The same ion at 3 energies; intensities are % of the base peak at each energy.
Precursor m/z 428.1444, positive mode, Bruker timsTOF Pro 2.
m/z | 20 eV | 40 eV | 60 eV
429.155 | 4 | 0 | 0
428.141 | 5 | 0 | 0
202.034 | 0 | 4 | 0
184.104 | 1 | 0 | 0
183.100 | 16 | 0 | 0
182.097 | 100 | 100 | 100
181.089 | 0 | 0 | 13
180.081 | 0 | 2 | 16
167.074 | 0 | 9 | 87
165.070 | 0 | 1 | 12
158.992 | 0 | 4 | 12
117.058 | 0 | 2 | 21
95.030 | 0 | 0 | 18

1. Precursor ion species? [M+H]+
2. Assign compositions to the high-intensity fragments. 180.081 C13H10N+; 158.992 C6H4FO2S+; 95.030 C6H4F+
3. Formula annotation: C22H22FN3O3S
4. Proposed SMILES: CN(CC(=O)N1CC=C(c2c[nH]c3ccccc23)CC1)S(=O)(=O)c1ccc(F)cc1
